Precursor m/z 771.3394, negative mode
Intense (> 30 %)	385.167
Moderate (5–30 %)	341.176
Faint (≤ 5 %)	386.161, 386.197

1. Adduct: [2M-H]-
2. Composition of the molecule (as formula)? C23H22N4O2
3. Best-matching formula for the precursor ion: C46H43N8O4-
4. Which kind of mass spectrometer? Bruker timsTOF Pro 2
5. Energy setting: 20 eV
6. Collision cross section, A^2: 276.5
